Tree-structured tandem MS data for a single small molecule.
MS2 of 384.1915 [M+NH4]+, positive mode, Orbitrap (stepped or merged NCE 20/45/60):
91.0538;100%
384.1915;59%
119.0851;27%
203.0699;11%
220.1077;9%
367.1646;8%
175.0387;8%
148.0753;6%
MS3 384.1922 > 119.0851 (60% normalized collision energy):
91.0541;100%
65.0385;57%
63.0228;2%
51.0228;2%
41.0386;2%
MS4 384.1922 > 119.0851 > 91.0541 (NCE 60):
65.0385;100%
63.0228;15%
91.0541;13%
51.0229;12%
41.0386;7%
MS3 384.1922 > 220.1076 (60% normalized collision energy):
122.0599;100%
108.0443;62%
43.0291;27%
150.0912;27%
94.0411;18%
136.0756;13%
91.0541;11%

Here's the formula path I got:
C21H26N3O4+ -(C12H15N3O4)-> C9H11+ -(C2H4)-> C7H7+
Question: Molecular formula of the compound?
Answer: C21H22N2O4
Question: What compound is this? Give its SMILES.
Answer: c1(NC(=O)c2c(C)oc3ccc(OCC)cc23)ccc(N(C)C(C)=O)cc1
Question: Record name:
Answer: 5-ETHOXY-2-METHYL-N-[4-(N-METHYLACETAMIDO)PHENYL]-1-BENZOFURAN-3-CARBOXAMIDE
